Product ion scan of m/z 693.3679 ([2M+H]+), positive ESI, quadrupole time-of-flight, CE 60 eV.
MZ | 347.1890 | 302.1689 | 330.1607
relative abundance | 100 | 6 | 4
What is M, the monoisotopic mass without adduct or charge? 346.1805
Formula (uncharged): C18H23FN4O2
Write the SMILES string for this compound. c1ccc2c(nc(N3CCC(C4OCCC4C(N)=O)CC3)n2C)c1F
